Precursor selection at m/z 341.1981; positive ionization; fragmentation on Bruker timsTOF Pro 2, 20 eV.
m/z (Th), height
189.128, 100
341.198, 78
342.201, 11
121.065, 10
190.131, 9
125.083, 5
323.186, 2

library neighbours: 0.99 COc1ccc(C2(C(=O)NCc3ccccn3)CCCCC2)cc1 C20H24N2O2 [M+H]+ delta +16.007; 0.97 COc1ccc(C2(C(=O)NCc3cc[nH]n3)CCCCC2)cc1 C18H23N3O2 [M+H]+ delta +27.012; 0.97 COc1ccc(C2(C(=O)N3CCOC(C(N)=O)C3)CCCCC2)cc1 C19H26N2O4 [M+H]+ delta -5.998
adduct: [M+H]+
formula: C19H24N4O2
fragments: 189.128 C13H17O+; 125.083 C5H9N4+; 121.065 C8H9O+
smiles: COc1ccc(C2(C(=O)NCc3nccc(N)n3)CCCCC2)cc1
